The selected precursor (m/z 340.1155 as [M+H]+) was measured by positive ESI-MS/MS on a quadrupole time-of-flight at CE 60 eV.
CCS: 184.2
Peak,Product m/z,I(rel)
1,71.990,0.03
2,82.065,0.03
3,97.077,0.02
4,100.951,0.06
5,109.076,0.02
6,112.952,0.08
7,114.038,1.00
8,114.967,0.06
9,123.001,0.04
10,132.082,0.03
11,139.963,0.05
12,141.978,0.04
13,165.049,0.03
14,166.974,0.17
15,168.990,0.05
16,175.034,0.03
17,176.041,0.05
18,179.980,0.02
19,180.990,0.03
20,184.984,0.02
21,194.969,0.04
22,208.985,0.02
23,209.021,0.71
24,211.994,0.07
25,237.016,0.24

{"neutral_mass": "339.1075", "formula": "C15H21N3O2S2", "groups": "amide; alcohol; aniline nitrogen; pyrrolidine; thiophene; thiazole", "smiles": "c1c(C(=O)NC(CC)CCO)sc2nc(N3CCCC3)sc12", "name": "N-(1-hydroxypentan-3-yl)-2-(pyrrolidin-1-yl)thieno[2,3-d][1,3]thiazole-5-carboxamide"}
